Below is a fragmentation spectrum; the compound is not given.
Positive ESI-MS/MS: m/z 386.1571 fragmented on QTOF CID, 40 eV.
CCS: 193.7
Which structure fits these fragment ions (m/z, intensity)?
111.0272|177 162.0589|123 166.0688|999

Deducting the [M+H]+ adduct from the precursor gives 386.1571 - 1.0073 = 385.1498 Da.
Elemental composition C17H27N3O3S2 (+1.1 ppm, RDBE 6), picked from 93 formulas within 10 ppm.
Interpreting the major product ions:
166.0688 C9H12NS+, loss of C8H16N2O3S
162.0589 C6H12NO2S+, loss of C11H16N2OS
111.0272 C6H7S+, loss of C11H21N3O3S
In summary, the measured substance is CCc1nc2c(s1)C(N(C)C(=O)CN(C)C1CCS(=O)(=O)C1)CCC2, of composition C17H27N3O3S2.
